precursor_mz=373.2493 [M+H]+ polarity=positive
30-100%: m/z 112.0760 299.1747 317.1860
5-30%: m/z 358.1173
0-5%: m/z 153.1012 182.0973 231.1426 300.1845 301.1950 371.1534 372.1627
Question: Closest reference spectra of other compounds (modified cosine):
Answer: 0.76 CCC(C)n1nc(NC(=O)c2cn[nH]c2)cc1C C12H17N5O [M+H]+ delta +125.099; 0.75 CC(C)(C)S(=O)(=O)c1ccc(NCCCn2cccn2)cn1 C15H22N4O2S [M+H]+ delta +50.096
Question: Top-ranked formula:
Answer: C22H32N2O3
Question: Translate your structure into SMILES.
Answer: Cc1ccccc1C1CCCN1C(=O)C1CCN(C(=O)OC(C)(C)C)CC1
Question: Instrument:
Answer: Bruker timsTOF Pro 2
Question: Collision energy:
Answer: 20 eV
Question: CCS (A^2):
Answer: 197.4
